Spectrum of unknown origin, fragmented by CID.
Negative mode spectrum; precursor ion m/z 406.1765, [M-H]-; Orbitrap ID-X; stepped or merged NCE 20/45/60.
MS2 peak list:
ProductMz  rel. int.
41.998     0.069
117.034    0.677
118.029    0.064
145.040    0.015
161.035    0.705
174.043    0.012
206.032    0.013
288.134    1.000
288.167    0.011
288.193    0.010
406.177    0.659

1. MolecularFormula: C23H25N3O4
2. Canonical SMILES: C(CCNC(=O)c1ccccc1NC(=O)c1cc2ccccc2o1)N1CCOCC1
